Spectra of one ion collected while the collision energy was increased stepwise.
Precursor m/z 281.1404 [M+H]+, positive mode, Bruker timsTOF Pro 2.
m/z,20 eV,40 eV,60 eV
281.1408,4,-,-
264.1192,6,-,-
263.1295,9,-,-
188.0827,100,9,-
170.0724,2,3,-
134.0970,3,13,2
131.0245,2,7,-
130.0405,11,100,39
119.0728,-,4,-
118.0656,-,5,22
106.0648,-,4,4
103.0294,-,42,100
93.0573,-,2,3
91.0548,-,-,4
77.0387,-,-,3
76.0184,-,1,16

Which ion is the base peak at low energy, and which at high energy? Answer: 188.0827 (C10H10N3O+) and 103.0294 (C6H3N2+), respectively.
Write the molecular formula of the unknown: C16H16N4O. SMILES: c1nc(C(=O)NC(C)CNc2ccccc2)ccc1C#N.
